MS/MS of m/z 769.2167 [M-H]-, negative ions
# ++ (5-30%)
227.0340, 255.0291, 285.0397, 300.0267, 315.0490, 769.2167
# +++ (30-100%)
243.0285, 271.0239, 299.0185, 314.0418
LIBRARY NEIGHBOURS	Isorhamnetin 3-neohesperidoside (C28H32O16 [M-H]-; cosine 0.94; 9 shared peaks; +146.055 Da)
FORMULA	C34H42O20
PRECURSOR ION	C34H41O20-
FRAGMENTS	315.0490 C16H11O7-; 314.0418 C16H10O7-; 299.0185 C15H7O7-; 271.0239 C14H7O6-; 255.0291 C14H7O5-
NP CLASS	Shikimates and Phenylpropanoids; Flavonoids
NAME	Typhaneoside
SMILES	COc1cc(-c2oc3cc(O)cc(O)c3c(=O)c2OC2OC(COC3OC(C)C(O)C(O)C3O)C(O)C(O)C2OC2OC(C)C(O)C(O)C2O)ccc1O
INSTRUMENT	Orbitrap ID-X
COLLISION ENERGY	merged NCE 20/45/60
